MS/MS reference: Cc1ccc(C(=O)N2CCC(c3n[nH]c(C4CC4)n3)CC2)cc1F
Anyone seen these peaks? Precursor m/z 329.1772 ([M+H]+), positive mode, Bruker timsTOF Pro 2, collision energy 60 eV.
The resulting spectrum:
short, <5%	89.039 [C7H5+]
medium, 5-30%	83.029
tall, >30%	109.045 [C7H6F+], 137.040 [C8H6FO+]
Ion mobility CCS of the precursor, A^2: 178.3
